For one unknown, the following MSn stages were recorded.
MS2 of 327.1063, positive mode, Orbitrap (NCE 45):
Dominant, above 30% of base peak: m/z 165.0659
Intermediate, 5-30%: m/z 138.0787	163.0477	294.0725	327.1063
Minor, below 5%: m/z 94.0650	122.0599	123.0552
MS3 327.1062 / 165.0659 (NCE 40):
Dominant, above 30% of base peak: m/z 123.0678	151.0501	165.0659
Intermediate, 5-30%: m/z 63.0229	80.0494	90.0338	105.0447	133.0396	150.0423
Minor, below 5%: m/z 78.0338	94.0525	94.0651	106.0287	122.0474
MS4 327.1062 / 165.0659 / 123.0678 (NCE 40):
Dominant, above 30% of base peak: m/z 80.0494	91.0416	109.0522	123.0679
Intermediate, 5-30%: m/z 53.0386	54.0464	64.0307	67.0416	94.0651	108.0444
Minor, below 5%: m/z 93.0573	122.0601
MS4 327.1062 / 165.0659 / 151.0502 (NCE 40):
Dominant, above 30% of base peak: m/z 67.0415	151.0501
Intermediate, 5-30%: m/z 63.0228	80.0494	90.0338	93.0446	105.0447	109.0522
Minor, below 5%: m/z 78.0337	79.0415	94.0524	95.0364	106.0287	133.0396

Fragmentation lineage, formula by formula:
C14H14F3N4O2+, minus C6H5F3N2 gives C8H9N2O2+, minus CNO gives C7H9NO+
C14H14F3N4O2+, minus C6H5F3N2 gives C8H9N2O2+, minus CH2 gives C7H7N2O2+
ADDUCT: [M+H]+
FORMULA: C14H13F3N4O2
SMILES: c1(CNC(=O)c2cc(C(F)(F)F)nc(C)n2)ccnc(OC)c1
